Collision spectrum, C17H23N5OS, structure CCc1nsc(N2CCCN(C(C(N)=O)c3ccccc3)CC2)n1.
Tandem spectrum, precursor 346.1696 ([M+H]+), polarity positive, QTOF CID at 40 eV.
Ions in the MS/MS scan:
301.148|0.16(C16H21N4S+) 213.117|0.22(C9H17N4S+) 197.087|0.09(C8H13N4S+) 196.090|0.14(C9H14N3S+) 182.075|0.12(C8H12N3S+) 170.075|0.17(C7H12N3S+) 146.097|0.15(C10H12N+) 141.049|0.08(C6H9N2S+) 134.060|0.22(C8H8NO+) 106.065|1.00(C7H8N+) 91.054|0.14(C7H7+) 79.055|0.12(C6H7+)
